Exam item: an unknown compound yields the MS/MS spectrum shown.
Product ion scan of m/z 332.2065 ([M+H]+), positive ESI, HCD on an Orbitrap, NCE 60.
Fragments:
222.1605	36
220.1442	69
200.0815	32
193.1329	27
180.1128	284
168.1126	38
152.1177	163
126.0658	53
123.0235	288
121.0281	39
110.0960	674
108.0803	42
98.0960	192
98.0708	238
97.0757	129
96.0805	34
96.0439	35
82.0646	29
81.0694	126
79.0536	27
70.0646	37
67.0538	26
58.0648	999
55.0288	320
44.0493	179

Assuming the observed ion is [M+H]+, M is 332.2065 - 1.0073 = 331.1992 Da.
My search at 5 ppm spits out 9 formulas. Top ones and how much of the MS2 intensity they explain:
C16H29NO6 -0.8 ppm, 59%
C12H26ClN9 -2.3 ppm, 89%
C15H24F3N5 +2.5 ppm, 78%
C17H25N5O2 -4.8 ppm, 93%
m/z 126.0658 unexplained by C12H26ClN9; explained by C17H25N5O2 as C5H8N3O+.
Preferred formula C17H25N5O2 -- -4.8 ppm, RDBE 8, strongest fragment support.
Observed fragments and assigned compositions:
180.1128 C9H14N3O+, loss of C8H12N2O
110.0960 C7H12N+, loss of C10H14N4O2
98.0708 C4H8N3+, loss of C13H18N2O2
58.0648 C3H8N+, loss of C14H18N4O2
55.0288 C2H3N2+, loss of C15H23N3O2
Structural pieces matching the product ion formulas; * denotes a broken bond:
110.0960 *CC1CCCN(C*)C1
Confirmed: C1CCN(Cc2nc(C(C)C)no2)CC1COc1ncc(C)cn1 (C17H25N5O2).
